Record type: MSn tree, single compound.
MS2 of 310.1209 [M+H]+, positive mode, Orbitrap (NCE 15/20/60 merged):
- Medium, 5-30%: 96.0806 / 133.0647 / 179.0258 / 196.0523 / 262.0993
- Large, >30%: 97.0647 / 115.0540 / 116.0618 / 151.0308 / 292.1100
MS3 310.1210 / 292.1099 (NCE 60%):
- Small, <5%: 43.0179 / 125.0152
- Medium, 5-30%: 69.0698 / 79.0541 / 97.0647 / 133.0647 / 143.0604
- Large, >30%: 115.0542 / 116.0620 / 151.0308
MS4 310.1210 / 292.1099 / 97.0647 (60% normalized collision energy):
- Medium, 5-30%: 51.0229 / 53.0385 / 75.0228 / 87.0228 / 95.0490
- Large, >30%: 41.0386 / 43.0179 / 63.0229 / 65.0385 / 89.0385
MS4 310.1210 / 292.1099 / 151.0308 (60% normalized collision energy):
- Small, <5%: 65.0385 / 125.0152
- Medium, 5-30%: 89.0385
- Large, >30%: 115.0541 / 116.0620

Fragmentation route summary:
C16H21ClNO3+, minus H2O gives C16H19ClNO2+, minus C10H10ClNO gives C6H9O+
C16H21ClNO3+, minus H2O gives C16H19ClNO2+, minus C7H11NO2 gives C9H8Cl+
Q: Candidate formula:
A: C16H20ClNO3
Q: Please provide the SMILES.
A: O=C(NCC1(O)CCOCC1)C1(c2ccc(Cl)cc2)CC1
